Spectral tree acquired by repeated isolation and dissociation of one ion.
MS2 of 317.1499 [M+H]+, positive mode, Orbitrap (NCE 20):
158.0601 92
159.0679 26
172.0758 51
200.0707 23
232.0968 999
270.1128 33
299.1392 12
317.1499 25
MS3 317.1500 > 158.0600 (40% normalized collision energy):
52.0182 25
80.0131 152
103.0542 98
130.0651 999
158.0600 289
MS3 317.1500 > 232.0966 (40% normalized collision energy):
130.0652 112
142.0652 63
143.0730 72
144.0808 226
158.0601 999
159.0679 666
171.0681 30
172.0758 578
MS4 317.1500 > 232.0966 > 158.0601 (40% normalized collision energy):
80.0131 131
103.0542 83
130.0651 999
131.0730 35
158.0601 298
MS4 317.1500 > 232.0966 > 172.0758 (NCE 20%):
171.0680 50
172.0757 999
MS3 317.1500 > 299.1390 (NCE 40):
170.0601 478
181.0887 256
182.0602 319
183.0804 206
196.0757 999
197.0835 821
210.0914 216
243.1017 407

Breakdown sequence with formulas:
C17H21N2O4+ -(C7H13NO3)-> C10H8NO+
C17H21N2O4+ -(C4H7NO)-> C13H14NO3+ -(C3H6O2)-> C10H8NO+
C17H21N2O4+ -(C4H7NO)-> C13H14NO3+ -(C2H4O2)-> C11H10NO+
C17H21N2O4+ -(H2O)-> C17H19N2O3+
FORMULA: C17H20N2O4
SMILES: COC(=O)COc1ccc(NC(=O)C(C)CN)c2ccccc12
NAME: methyl 2-{[4-(3-amino-2-methylpropanamido)naphthalen-1-yl]oxy}acetate
